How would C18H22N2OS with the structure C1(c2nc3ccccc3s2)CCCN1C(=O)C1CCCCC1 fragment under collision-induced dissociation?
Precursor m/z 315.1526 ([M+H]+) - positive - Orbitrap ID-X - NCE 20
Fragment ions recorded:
Strong (above 30% of base peak): 205.0793 315.1524. Medium (5-30%): 70.0649 83.0853 136.0215 188.0527. Weak (below 5%): 111.0803 119.0489.
